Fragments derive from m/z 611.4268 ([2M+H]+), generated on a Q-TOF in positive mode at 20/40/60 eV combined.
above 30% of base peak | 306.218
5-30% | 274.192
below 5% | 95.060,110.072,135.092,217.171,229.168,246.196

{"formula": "C17H27N3O2", "smiles": "COC(C(=O)NCC1CC1C1CCCCC1)c1cnn(C)c1", "name": "N-{[(1R,2S)-2-cyclohexylcyclopropyl]methyl}-2-methoxy-2-(1-methyl-1H-pyrazol-4-yl)acetamide"}
